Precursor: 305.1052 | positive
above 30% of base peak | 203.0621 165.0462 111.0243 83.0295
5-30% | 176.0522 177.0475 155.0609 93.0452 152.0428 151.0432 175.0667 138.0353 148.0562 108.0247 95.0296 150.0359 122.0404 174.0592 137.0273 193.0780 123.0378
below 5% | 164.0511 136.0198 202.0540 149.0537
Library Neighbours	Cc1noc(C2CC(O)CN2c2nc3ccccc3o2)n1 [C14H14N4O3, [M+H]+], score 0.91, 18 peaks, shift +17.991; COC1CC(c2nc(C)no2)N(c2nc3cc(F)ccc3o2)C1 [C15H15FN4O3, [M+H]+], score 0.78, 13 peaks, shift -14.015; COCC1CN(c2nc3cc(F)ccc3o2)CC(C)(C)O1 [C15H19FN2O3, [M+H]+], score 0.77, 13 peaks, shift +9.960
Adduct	[M+H]+
Neutral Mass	304.0972
Candidate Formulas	C13H20O6S (-0.4 ppm), C9H16F4N4OS (-0.6 ppm), C14H13FN4O3 (+2.5 ppm), C17H12N4O2 (+6.2 ppm); 54 CHNOPSFCl formulas within 10 ppm
Formula	C14H13FN4O3
Fragments	177.0475 C9H6FN2O+, 176.0522 C10H7FNO+, 93.0452 C5H5N2+
Smiles	c1(C)noc(C2CC(O)CN2c2nc3cc(F)ccc3o2)n1
Instrument	Bruker timsTOF Pro 2
Collision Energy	60 eV
Ccs	165.2
